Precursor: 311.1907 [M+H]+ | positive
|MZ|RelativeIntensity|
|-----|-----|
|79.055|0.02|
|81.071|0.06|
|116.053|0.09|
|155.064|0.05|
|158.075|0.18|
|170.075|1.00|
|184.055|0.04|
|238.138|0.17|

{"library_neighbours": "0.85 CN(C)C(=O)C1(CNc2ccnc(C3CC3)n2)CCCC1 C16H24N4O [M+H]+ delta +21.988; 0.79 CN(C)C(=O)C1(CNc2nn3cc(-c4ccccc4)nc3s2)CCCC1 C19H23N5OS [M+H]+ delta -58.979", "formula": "C15H26N4OS", "fragments": "238.138 C12H20N3S+; 170.075 C7H12N3S+; 158.075 C6H12N3S+", "smiles": "CN(C)C(=O)C1(CNc2nc(C(C)(C)C)ns2)CCCC1", "instrument": "Bruker timsTOF Pro 2", "collision_energy": "40 eV", "ccs": "176.3"}
